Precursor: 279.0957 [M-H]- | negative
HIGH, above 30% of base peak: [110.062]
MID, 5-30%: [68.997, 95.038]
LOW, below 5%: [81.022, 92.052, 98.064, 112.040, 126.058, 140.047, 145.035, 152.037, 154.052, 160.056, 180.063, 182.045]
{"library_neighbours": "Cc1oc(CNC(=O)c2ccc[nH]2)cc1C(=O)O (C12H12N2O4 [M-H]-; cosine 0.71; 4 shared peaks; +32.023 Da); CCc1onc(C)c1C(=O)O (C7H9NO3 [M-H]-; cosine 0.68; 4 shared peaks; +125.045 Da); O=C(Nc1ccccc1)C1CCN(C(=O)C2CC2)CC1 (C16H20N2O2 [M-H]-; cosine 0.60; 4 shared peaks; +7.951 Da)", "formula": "C11H15F3N2O3", "smiles": "CCc1nocc1C(=O)NC(C)(C)C(O)C(F)(F)F", "instrument": "Bruker timsTOF Pro 2", "collision_energy": "40 eV", "ccs": "153.7"}
